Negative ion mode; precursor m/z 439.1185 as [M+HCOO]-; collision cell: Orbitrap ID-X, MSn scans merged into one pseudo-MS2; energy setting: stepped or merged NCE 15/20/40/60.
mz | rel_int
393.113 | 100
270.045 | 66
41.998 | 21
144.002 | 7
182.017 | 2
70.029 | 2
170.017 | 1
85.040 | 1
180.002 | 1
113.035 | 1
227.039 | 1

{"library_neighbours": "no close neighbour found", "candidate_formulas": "C18H20ClFN4O3 (-1.3 ppm), C11H20ClFN10OS (-3.0 ppm), C19H15FN6O3 (+3.4 ppm); 86 CHNOPSFCl formulas within 5 ppm", "formula": "C18H20ClFN4O3", "diagnostic_ions": "41.998 = cyanate", "smiles": "O=C(NC1CC(=O)N(C2CC2)C1)NC1CCN(c2ccc(F)c(Cl)c2)C1=O"}
